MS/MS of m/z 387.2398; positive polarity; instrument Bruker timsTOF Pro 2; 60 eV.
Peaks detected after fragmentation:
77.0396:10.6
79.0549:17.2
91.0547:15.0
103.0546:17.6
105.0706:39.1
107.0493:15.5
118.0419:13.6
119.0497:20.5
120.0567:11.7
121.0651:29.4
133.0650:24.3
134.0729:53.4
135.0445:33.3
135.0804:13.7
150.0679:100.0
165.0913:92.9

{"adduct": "[M+H]+", "neutral_mass": "386.2318", "precursor_ion": "C21H31N4O3+", "fragments": "165.0913 C10H13O2+; 150.0679 C7H8N3O+; 134.0729 C7H8N3+", "diagnostic_ions": "91.0547 = benzyl/tropylium", "formula": "C21H30N4O3", "rdbe": "9", "groups": "methoxy, secondary amine, aniline nitrogen, benzene ring, piperidine", "name": "3-(4-{[1-(3,4-dimethoxyphenyl)ethyl]amino}piperidin-1-yl)-1-ethyl-1,2-dihydropyrazin-2-one", "smiles": "CCn1ccnc(N2CCC(NC(C)c3ccc(OC)c(OC)c3)CC2)c1=O"}
